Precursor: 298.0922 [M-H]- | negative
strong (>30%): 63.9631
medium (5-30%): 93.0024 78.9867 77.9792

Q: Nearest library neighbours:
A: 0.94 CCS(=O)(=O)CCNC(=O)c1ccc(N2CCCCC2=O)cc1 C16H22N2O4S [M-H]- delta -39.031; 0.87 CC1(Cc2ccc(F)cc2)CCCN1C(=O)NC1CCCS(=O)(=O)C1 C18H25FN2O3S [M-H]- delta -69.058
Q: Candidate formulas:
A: C14H18FNO3S (+1.1 ppm), C9H13F4N5O2 (-3.5 ppm), C9H19ClFN5OS (+4.0 ppm), C15H11F2N5 (+4.1 ppm), C11H16F3NO5 (+4.7 ppm); 33 CHNOPSFCl formulas within 10 ppm
Q: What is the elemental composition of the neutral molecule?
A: C14H18FNO3S
Q: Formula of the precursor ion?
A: C14H17FNO3S-
Q: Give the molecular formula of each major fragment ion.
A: 93.0024 C2H5O2S-; 78.9867 CH3O2S-; 63.9631 O2S-
Q: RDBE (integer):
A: 6
Q: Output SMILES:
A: O=C(CCc1cccc(F)c1)NC1CCCS(=O)(=O)C1
Q: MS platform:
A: Bruker timsTOF Pro 2
Q: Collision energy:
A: 60 eV
Q: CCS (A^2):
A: 170.9
